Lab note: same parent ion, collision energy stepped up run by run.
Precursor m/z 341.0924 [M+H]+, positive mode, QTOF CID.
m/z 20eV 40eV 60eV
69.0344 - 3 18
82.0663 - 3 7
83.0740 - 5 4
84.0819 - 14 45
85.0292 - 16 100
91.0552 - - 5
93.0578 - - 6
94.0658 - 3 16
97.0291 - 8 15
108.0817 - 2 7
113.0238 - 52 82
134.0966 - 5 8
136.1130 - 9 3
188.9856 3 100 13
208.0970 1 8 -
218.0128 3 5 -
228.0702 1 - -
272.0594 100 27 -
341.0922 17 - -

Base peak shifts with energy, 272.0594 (C11H14NO5S+) first, then 85.0292 (C4H5O2+) at the top of the ramp.
- Assign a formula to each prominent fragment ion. 272.0594 C11H14NO5S+; 188.9856 C6H5O5S+; 113.0238 C5H5O3+; 97.0291 C5H5O2+; 85.0292 C4H5O2+; 84.0819 C5H10N+; 69.0344 C4H5O+
- what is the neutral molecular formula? C13H16N4O5S
- Top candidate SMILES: Cc1cc(S(=O)(=O)N2CCCC(n3ccnn3)C2)oc1C(=O)O
